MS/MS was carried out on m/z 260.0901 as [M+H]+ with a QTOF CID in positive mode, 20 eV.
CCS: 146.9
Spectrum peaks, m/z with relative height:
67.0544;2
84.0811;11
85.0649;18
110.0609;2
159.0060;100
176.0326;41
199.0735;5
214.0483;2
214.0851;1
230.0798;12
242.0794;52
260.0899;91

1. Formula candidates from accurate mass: C12H12F3NO2 (+3.1 ppm), C6H15ClFN5O3 (-7.4 ppm), C5H9F4N7O (+9.1 ppm), C9H13N3O6 (+9.2 ppm), C7H19ClN3O3P (-9.4 ppm); 24 CHNOPSFCl formulas within 10 ppm
2. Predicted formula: C12H12F3NO2
3. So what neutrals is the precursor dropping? H2O (water) to 242.0794; CH2O (formaldehyde) to 230.0798
4. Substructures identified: amide, benzene ring, aryl fluoride
5. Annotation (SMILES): CC1OCCC1NC(=O)c1c(F)ccc(F)c1F
6. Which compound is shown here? 2,3,6-trifluoro-N-(2-methyloxolan-3-yl)benzamide
